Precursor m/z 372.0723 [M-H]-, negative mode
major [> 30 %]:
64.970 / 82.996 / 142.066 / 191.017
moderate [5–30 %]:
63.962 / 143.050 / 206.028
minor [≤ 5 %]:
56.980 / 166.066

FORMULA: C19H19NO3S2
FRAGMENTS: 191.017 C10H7O2S-, 82.996 C4H3S-, 64.970 HO2S-
SMILES: O=S(=O)(NCC(O)(c1cccs1)C1CC1)c1cccc2ccccc12
NAME: N-(2-cyclopropyl-2-hydroxy-2-(thiophen-2-yl)ethyl)naphthalene-1-sulfonamide
INSTRUMENT: Orbitrap ID-X
COLLISION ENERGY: 60% (normalized)
